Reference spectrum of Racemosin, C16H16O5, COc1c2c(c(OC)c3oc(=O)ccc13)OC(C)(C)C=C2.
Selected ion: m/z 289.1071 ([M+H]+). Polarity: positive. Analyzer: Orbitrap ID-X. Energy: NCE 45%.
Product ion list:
STRONG [> 30 %]:
259.060 [C14H11O5+]
MEDIUM [5–30 %]:
273.076 [C15H13O5+],257.081 [C15H13O4+],244.037 [C13H8O5+],243.065 [C14H11O4+],242.058 [C14H10O4+],241.050 [C14H9O4+],231.065 [C13H11O4+]
